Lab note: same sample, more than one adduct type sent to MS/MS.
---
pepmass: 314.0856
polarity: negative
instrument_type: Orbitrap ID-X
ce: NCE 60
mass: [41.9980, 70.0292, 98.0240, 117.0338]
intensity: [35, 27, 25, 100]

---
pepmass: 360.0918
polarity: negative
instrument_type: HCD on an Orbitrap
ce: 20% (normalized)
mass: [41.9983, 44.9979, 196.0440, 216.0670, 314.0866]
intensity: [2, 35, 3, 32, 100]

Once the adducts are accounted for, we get 315.0929 from 314.0856 as [M-H]-; 315.0936 from 360.0918 as [M+HCOO]-.
Q: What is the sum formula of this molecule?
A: C17H17NO3S
Q: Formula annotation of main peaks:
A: from the [M-H]- precursor, 70.0292 C3H4NO-; 41.9980 CNO-
Q: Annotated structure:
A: CC(O)(CNC(=O)c1cc2ccccc2o1)Cc1ccsc1
